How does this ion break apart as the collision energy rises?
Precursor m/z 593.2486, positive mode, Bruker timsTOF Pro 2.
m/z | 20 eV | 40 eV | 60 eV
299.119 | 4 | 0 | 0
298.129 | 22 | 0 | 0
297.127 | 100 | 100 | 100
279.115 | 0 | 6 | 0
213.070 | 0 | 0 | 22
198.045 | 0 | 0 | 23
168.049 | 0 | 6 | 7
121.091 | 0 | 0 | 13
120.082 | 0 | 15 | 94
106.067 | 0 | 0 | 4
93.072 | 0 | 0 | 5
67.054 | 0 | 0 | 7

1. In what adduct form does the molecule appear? [2M+H]+
2. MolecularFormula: C14H20N2O3S
3. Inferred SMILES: CN(C)c1cccc(S(=O)(=O)N2CC(O)(C3CC3)C2)c1
